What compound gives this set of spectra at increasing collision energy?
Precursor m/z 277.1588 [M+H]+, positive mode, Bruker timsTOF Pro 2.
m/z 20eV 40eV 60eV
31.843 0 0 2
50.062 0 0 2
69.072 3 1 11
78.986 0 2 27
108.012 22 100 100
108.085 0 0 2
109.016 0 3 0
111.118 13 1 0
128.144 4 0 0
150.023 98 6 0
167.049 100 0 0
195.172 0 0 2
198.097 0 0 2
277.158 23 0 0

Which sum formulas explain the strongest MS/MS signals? 150.023 C4H8NO3S+, 111.118 C8H15+, 108.012 C2H6NO2S+, 78.986 CH3O2S+, 69.072 C5H9+. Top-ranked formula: C12H24N2O3S. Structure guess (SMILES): C1CCCCCCC1NC(=O)CCNS(C)(=O)=O.
